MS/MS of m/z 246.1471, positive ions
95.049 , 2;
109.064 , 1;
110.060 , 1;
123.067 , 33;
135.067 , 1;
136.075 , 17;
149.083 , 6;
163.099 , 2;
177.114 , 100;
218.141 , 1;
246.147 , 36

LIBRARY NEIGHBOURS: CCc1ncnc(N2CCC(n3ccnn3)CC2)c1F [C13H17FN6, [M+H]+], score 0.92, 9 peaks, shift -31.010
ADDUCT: [M+H]+
NEUTRAL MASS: 245.1389
FORMULA: C11H15N7
PRECURSOR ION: C11H16N7+
SMILES: C1CC(n2ccnn2)CCN1c1cc(N)ncn1
INSTRUMENT: Bruker timsTOF Pro 2
COLLISION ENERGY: 20 eV
